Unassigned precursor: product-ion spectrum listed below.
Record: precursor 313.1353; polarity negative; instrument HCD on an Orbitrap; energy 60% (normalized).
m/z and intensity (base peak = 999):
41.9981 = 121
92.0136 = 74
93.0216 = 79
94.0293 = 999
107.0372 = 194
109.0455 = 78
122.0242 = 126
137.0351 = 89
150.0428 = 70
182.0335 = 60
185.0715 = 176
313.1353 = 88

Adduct [M-H]- -> M = 313.1353 + 1.0073 = 314.1426 Da
Neutral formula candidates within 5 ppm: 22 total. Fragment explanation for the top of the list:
C8H17F3N8O2 -0.3 ppm, 83%
C18H19FN2O2 -1.5 ppm, 97%
C13H22N4O3S +4.2 ppm, 85%
C13H22N4O3S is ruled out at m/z 109.0455, a fragment that C18H19FN2O2 explains as C7H6F-.
Note: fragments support C18H19FN2O2 best. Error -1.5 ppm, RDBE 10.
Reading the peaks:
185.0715 C11H9N2O-, loss of C7H9FO
137.0351 C6H5N2O2-, loss of C12H13F
122.0242 C6H4NO2-, loss of C12H14FN
109.0455 C7H6F-, loss of C11H12N2O2
94.0293 C5H4NO-, loss of C13H14FNO
93.0216 C5H3NO-, loss of C13H15FNO
41.9981 CNO-, loss of C17H18FNO; cyanate
Substructure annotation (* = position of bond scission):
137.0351 *N(*)C(=O)c1ccc[nH]c1=O
122.0242 *C(=O)c1ccc[nH]c1=O
109.0455 *Cc1ccc(F)cc1
94.0293 *c1ccc[nH]c1=O
Annotation: O=C(c1ccc[nH]c1=O)N1CCC(Cc2ccc(F)cc2)CC1, C18H19FN2O2
